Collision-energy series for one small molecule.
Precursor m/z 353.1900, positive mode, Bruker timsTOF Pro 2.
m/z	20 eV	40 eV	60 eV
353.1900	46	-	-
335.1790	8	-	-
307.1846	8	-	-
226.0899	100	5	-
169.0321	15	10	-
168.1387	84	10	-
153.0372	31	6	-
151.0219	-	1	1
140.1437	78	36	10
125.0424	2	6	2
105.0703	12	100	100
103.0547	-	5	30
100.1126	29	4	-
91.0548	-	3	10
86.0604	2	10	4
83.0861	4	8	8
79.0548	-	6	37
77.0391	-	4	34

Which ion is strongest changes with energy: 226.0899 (C11H16NO2S+) at the low end, 105.0703 (C8H9+) at the high end.
Adduct: [M+H]+
Fragments: 226.0899 C11H16NO2S+; 169.0321 C8H9O2S+; 168.1387 C10H18NO+; 153.0372 C8H9OS+; 140.1437 C9H18N+; 105.0703 C8H9+; 103.0547 C8H7+; 100.1126 C6H14N+
Formula: C18H28N2O3S
Smiles: Cc1ccc(C)c(S(=O)(=O)NC(C)(C)C(=O)NCC2CCCC2)c1
